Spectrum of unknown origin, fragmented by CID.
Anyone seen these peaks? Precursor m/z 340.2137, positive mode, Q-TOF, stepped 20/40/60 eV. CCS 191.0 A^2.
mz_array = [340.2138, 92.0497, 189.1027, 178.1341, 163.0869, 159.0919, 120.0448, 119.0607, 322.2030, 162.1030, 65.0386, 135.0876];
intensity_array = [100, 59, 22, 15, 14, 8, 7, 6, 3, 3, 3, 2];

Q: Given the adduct [M+H]+, what is the neutral mass? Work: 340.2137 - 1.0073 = 339.2064 Da.
22 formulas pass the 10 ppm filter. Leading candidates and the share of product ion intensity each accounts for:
C19H25N5O +1.5 ppm, 98%
C16H26FN5O2 -1.9 ppm, 98%
C17H30N3O2P -3.4 ppm, 96%
C16H29N5OS -8.4 ppm, 96%
Rather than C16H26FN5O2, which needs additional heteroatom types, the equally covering C19H25N5O is selected (+1.5 ppm, RDBE 10).
How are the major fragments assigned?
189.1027 C11H13N2O+, loss of C8H13N3
178.1341 C10H16N3+, loss of C9H10N2O
163.0869 C9H11N2O+, loss of C10H15N3
159.0919 C10H11N2+, loss of C9H15N3O
120.0448 C7H6NO+, loss of C12H20N4
119.0607 C7H7N2+, loss of C12H19N3O
92.0497 C6H6N+, loss of C13H20N4O
Substructure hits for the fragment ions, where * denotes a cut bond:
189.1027 *CCN(CC*)C(=O)c1cccc(C)n1
120.0448 *C(=O)c1cccc(C)n1
92.0497 *c1cccc(C)n1
The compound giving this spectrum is 4-methyl-6-[4-(6-methylpyridine-2-carbonyl)piperazin-1-yl]-2-(propan-2-yl)pyrimidine, C19H25N5O, SMILES Cc1cccc(C(=O)N2CCN(c3cc(C)nc(C(C)C)n3)CC2)n1.
